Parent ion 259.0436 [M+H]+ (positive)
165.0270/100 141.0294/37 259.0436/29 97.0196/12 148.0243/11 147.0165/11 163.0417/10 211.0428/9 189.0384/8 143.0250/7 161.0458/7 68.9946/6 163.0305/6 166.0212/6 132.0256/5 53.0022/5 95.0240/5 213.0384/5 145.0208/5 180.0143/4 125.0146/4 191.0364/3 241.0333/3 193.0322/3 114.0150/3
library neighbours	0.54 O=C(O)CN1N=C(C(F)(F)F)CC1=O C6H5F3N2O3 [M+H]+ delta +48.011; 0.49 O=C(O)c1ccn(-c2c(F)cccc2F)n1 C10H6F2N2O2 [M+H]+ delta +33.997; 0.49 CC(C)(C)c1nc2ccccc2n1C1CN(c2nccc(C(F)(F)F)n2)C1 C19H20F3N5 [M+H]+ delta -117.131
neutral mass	258.0365
candidate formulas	C9H5F3N4O2 (-0.5 ppm), C8H16Cl2N2OS (+1.1 ppm), C7H16ClN2O2PS (+1.8 ppm), C10H9F2N2O2P (-2.5 ppm), C12H4F2N4O (+3.9 ppm); 18 CHNOPSFCl formulas within 5 ppm
formula	C9H5F3N4O2
groups	carboxylic acid, pyrazole, pyrimidine, trifluoromethyl
smiles	O=C(O)c1ccn(-c2nccc(C(F)(F)F)n2)n1
instrument	Orbitrap ID-X
collision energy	60% (normalized)
